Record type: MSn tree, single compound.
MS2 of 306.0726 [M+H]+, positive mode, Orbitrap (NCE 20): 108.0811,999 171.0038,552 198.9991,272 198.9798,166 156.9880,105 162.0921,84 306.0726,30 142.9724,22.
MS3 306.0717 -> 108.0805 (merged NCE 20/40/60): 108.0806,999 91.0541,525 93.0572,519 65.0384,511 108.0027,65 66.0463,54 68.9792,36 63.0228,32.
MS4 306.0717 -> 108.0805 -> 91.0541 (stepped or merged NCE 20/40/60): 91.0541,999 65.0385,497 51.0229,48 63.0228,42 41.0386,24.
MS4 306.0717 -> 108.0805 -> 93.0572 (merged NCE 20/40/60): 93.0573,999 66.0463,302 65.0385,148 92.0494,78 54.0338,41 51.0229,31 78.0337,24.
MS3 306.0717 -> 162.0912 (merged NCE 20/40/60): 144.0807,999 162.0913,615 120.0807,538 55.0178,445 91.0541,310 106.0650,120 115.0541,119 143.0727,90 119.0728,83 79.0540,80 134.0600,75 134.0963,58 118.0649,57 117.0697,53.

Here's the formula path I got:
C16H17ClNOS+ -(C9H7ClOS)-> C7H10N+ -(H3N)-> C7H7+
C16H17ClNOS+ -(C9H7ClOS)-> C7H10N+ -(CH3)-> C6H7N+
C16H17ClNOS+ -(C6H5ClS)-> C10H12NO+
Q: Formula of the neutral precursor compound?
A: C16H16ClNOS
Q: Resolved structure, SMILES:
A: Cc1ccc(NC(=O)CCSc2ccc(Cl)cc2)cc1
